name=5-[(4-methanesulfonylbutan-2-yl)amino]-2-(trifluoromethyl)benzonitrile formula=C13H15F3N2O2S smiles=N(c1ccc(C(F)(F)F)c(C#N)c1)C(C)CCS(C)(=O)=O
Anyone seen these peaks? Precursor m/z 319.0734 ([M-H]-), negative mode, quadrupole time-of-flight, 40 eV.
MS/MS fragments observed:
mass: 63.962 78.986 170.022 173.052 185.033
Height: 0.226 1.000 0.029 0.040 0.214
